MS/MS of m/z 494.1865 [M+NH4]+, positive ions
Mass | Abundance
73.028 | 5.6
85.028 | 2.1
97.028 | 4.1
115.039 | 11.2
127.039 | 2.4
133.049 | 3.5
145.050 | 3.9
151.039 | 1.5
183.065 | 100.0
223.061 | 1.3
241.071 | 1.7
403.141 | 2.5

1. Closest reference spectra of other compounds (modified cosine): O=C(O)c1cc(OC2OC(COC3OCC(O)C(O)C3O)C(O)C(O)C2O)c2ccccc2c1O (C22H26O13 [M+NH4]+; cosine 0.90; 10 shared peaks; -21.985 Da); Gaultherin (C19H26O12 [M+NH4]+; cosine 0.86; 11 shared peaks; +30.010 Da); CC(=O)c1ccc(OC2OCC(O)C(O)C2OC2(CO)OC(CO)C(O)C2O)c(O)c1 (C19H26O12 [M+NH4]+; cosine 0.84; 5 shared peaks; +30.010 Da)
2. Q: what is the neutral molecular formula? C20H28O13
3. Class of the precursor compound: Organooxygen compounds / Carbohydrates and carbohydrate conjugates
4. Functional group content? ester, alcohol, methoxy, glycoside, benzene ring
5. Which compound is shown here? Primeverin
6. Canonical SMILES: COC(=O)c1ccc(OC)cc1OC1OC(COC2OCC(O)C(O)C2O)C(O)C(O)C1O
7. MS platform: Orbitrap ID-X
8. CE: NCE 20
